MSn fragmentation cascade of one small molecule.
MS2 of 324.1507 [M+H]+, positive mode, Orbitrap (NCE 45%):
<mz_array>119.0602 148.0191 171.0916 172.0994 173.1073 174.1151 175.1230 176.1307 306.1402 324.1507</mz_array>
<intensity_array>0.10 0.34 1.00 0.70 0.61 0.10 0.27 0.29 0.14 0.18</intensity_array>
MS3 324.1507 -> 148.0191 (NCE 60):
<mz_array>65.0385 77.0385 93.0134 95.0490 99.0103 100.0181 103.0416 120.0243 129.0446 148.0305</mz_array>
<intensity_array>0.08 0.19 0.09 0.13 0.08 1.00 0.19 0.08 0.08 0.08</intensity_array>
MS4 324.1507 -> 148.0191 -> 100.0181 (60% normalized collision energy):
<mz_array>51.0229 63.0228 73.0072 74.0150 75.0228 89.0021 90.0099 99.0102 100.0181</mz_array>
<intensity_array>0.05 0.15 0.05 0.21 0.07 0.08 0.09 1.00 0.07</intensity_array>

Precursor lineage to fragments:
C19H19FN3O+ -(C11H16N2)-> C8H3FNO+ -(CHFO)-> C7H2N+
formula: C19H18FN3O
smiles: N#Cc1ccc(C(=O)Nc2ccccc2N2CCCCC2)c(F)c1
